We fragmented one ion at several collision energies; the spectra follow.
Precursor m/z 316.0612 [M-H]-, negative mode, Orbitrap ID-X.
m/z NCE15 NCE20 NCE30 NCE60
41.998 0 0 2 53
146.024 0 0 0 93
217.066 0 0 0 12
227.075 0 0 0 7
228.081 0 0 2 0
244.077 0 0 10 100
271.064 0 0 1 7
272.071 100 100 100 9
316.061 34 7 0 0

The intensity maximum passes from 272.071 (C18H10NO2-) at low energy to 244.077 (C17H10NO-) at high energy.
fragments	272.071 C18H10NO2-; 244.077 C17H10NO-; 146.024 C8H4NO2-; 41.998 CNO-
formula	C19H11NO4
smiles	O=C(O)c1cc2ccccc2cc1N1C(=O)c2ccccc2C1=O
